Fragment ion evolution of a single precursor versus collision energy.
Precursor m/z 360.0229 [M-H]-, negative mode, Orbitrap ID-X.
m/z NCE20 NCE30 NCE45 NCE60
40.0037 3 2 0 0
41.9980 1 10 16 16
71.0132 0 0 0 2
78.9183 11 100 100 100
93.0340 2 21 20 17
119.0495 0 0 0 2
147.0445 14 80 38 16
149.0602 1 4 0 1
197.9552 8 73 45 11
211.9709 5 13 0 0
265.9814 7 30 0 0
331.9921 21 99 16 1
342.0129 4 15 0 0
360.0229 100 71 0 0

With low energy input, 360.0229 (C17H15BrNO3-) is the prominent product ion; with high energy input, 78.9183 (Br-) is.
Formula: C17H16BrNO3
Smiles: O=C(NCC1(O)CCOc2ccccc21)c1cccc(Br)c1
